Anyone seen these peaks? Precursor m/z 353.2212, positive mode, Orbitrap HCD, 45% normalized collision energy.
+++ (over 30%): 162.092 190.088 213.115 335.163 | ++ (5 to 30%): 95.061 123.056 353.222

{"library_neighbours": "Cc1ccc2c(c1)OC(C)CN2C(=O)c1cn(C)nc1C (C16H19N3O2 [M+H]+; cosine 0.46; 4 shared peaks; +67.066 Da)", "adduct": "[M+Na]+", "candidate_formulas": "C17H31FN2O3 (+0.3 ppm), C13H30N8S (+1.7 ppm), C19H35ClO2 (-1.8 ppm), C20H30N2O2 (+3.8 ppm), C10H28F2N8O2 (+5.0 ppm); 6 CHNOPSFCl formulas within 5 ppm", "formula": "C20H30N2O2", "fragments": "190.088 C11H12NO2+, 162.092 C10H12NO+, 123.056 C6H7N2O+", "smiles": "CC(C)(C)CC(=O)NCC(=O)N1CCCC1CCc1ccccc1"}
